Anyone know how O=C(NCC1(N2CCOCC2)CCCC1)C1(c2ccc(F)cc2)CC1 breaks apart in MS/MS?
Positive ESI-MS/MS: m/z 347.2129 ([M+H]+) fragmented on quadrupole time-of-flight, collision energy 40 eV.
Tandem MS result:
#M/Z	norm. int.
88.077	80
109.046	30
115.055	51
133.046	26
135.061	999
163.056	83
260.146	57
